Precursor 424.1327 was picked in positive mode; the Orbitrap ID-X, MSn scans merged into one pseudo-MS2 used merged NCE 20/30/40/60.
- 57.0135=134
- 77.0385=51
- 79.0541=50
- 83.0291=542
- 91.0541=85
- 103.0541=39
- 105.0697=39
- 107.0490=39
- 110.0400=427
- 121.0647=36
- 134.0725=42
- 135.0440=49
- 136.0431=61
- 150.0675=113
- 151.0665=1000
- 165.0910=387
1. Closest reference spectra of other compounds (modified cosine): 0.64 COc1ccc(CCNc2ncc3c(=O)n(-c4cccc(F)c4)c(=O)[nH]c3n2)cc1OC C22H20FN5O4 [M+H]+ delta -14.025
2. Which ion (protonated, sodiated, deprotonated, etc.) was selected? [M+H]+
3. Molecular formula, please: C19H22FN3O5S
4. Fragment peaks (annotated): 165.0910 C10H13O2+; 151.0665 C8H8FN2+; 110.0400 C6H5FN+; 91.0541 C7H7+; 77.0385 C6H5+
5. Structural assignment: COc1ccc(CCNC(=O)CN2c3cc(F)ccc3N(C)S2(=O)=O)cc1OC
